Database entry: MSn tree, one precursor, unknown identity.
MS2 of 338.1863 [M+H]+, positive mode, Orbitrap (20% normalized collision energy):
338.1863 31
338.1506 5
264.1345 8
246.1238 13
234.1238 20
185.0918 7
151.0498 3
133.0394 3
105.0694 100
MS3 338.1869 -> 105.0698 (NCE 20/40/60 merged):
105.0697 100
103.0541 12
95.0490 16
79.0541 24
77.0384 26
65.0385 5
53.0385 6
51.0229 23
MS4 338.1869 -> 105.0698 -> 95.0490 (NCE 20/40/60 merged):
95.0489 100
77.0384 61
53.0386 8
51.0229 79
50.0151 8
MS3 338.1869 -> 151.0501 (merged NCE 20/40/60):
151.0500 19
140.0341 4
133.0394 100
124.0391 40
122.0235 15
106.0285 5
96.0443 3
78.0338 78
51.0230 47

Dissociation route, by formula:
C20H24N3O2+ -(C12H15N3O2)-> C8H9+
Anyone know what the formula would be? C20H23N3O2
SMILES: Cc1ccc(Cn2c(=O)n(CCC(C)C)c(=O)c3cccnc32)cc1
